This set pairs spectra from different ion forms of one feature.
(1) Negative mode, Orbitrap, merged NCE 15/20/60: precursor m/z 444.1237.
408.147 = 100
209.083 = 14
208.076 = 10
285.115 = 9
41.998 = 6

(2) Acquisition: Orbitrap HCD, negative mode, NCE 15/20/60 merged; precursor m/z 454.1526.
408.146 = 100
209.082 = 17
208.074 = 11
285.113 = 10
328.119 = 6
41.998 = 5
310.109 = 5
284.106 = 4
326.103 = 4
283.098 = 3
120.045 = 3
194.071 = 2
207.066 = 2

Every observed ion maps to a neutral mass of 409.1543 from 444.1237 as [M+Cl]-; 409.1544 from 454.1526 as [M+HCOO]-.
- Elemental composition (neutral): C24H19N5O2
- Fragment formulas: from the [M+Cl]- precursor, 408.147 C24H18N5O2-, 285.115 C18H13N4-, 209.083 C12H9N4-, 41.998 CNO-
- SMILES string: O=C(NCc1ccco1)c1cccc(Nc2c(-c3ccccc3)nc3cnccn23)c1
- So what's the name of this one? N-[(FURAN-2-YL)METHYL]-3-({2-PHENYLIMIDAZO[1,2-A]PYRAZIN-3-YL}AMINO)BENZAMIDE
